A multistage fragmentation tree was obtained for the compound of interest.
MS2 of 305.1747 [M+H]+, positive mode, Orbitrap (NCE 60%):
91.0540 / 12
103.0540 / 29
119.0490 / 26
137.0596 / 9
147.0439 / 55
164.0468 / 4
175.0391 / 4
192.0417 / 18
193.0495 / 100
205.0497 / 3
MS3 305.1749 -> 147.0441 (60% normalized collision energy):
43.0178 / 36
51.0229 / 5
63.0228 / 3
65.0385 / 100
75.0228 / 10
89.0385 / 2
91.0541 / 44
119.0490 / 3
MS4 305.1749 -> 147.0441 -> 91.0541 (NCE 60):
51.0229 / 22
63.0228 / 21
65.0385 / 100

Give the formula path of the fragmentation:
C18H25O4+ -(C9H18O2)-> C9H7O2+ -(C2O2)-> C7H7+
{"formula": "C18H24O4", "smiles": "c1(C)cc(=O)oc2c(OCCCC)c(OCCCC)ccc12"}
